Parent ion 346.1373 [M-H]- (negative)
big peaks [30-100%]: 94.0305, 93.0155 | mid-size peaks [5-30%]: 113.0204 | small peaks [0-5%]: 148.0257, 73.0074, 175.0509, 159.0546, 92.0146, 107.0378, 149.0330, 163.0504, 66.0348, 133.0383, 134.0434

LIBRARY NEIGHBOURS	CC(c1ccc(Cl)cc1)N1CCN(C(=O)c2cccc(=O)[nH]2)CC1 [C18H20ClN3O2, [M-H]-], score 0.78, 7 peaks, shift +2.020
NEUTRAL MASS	347.1445
FORMULA	C18H19F2N3O2
FRAGMENTS	113.0204 C6H3F2-
SMILES	CC(c1ccc(F)cc1F)N1CCN(C(=O)c2cccc(=O)[nH]2)CC1
INSTRUMENT	Bruker timsTOF Pro 2
COLLISION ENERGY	60 eV
CCS	187.4
